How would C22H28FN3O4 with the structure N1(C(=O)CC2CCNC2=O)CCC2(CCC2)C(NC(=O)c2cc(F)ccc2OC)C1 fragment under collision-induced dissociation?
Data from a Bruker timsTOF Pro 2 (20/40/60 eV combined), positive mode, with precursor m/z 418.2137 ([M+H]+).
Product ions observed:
STRONG [> 30 %]: m/z 418.214, 293.166, 153.035, 126.055, 124.113
MEDIUM [5–30 %]: m/z 98.060, 95.086
WEAK [≤ 5 %]: m/z 276.140, 110.016, 107.086, 95.029, 70.065
CCS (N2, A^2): 190.4
